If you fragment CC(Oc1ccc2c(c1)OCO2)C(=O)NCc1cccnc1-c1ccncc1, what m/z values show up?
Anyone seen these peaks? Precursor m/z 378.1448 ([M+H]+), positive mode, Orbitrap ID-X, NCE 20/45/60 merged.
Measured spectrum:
378.1446/620 C21H20N3O4+
241.1209/96
240.1129/39 C14H14N3O+
184.0866/80 C11H10N3+
183.0915/217
182.0837/39
169.0758/76 C11H9N2+
168.0680/1000 C11H8N2+
